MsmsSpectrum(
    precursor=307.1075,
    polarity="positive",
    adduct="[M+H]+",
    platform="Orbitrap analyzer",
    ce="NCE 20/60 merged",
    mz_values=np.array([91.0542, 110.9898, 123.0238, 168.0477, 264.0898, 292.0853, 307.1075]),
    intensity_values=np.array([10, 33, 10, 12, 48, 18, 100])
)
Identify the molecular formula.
C18H14N2O3
Annotation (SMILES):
COc1ccc(-c2nc3c(=O)n(C)c4ccccc4c3o2)cc1
